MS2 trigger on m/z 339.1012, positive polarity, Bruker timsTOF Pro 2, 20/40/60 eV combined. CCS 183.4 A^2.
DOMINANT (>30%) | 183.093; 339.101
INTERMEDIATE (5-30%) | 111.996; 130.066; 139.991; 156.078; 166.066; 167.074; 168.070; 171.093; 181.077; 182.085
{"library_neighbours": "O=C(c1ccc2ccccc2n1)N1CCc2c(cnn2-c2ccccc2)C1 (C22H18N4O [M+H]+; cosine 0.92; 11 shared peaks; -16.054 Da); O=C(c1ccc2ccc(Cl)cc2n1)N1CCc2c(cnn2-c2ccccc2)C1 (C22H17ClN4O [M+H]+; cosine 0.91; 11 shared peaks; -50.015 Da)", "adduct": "[M+H]+", "neutral_mass": "338.0934", "formula": "C18H15ClN4O", "groups": "amide; benzene ring; pyridine; pyrazole; aryl chloride", "smiles": "O=C(c1ccc(Cl)cn1)N1CCc2c(cnn2-c2ccccc2)C1"}
